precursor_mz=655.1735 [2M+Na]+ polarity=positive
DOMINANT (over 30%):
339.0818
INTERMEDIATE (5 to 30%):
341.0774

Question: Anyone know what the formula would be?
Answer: C13H20N2O3S2
Question: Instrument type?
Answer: Bruker timsTOF Pro 2
Question: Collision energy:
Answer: 40 eV
Question: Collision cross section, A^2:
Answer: 248.2
